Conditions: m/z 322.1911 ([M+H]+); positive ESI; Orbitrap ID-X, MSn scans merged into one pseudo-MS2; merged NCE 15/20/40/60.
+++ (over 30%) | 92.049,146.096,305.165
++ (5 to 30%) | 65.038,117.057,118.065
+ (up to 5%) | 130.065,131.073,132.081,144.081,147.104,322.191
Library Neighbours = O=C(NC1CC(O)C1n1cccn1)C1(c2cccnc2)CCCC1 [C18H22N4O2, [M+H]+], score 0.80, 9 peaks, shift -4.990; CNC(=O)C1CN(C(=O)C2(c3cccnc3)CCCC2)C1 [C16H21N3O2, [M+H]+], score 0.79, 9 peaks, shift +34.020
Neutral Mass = 321.1841
Candidate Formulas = C10H21F2N9O (+0.3 ppm), C12H24F5N3O (-0.4 ppm), C20H23N3O (-0.9 ppm), C15H23F4N3 (+3.2 ppm); 8 CHNOPSFCl formulas within 5 ppm
Formula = C20H23N3O
Fragments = 305.165 C20H21N2O+, 146.096 C10H12N+, 144.081 C10H10N+, 131.073 C9H9N+, 118.065 C8H8N+, 117.057 C8H7N+, 92.049 C6H6N+, 65.038 C5H5+
Smiles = NC1c2ccccc2CC1NC(=O)C1(c2cccnc2)CCCC1
